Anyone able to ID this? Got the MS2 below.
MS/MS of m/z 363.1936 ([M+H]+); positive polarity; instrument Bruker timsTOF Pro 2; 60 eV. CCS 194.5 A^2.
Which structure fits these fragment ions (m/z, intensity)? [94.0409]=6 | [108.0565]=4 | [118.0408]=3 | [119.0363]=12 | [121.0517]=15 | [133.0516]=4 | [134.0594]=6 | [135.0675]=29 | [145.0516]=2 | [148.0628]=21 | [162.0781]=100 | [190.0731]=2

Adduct [M+H]+ -> M = 363.1936 - 1.0073 = 362.1863 Da
Of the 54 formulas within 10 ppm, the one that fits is C20H22N6O (+2.2 ppm, RDBE 13).
Which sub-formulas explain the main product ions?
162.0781 C7H8N5+, loss of C13H15NO
148.0628 C6H6N5+, loss of C14H17NO
134.0594 C8H8NO+, loss of C12H15N5
133.0516 C6H5N4+, loss of C14H18N2O
121.0517 C5H5N4+, loss of C15H18N2O
119.0363 C5H3N4+, loss of C15H20N2O
The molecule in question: 2-[methyl(7H-purin-6-yl)amino]-1-[4-(2-methylphenyl)-1,2,3,6-tetrahydropyridin-1-yl]ethan-1-one (C20H22N6O), SMILES Cc1ccccc1C1=CCN(C(=O)CN(C)c2ncnc3nc[nH]c23)CC1.
